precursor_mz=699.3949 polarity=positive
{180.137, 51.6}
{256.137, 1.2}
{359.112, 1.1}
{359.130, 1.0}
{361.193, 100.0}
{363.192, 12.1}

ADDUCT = [2M+Na]+
NEUTRAL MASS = 338.2028
FORMULA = C18H30N2O2S
PRECURSOR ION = C36H60N4NaO4S2+
SMILES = CC(C)CC1(CO)CCCN1C(=O)NCC(C)(C)c1cccs1
INSTRUMENT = Bruker timsTOF Pro 2
COLLISION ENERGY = 60 eV
CCS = 260.2
